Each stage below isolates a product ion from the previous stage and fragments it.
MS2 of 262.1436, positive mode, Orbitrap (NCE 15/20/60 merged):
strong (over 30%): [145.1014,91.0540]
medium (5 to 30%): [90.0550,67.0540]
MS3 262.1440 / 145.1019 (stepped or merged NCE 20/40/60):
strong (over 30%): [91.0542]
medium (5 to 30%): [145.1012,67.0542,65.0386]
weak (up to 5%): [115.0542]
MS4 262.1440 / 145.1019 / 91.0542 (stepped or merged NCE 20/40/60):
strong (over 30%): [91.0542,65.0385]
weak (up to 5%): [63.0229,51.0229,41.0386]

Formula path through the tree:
C15H20NO3+, minus C4H7NO3 gives C11H13+, minus C4H6 gives C7H7+
Precursor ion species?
[M+H]+
Give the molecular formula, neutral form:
C15H19NO3
Which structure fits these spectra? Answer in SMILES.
CN(CC(=O)O)C(=O)C1(c2ccccc2)CCCC1
What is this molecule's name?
2-[N-methyl-1-(1-phenylcyclopentyl)formamido]acetic acid
